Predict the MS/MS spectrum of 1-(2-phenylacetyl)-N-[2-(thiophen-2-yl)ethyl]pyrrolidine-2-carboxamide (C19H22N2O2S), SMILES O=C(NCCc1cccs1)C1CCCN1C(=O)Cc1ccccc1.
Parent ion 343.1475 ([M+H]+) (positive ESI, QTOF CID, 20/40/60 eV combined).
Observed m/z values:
70.0659 83
91.0549 32
103.0551 3
111.0269 3
115.0548 2
187.0393 11
188.1074 100
204.0665 9
216.1026 34
225.1061 10
312.1254 2
343.1484 2
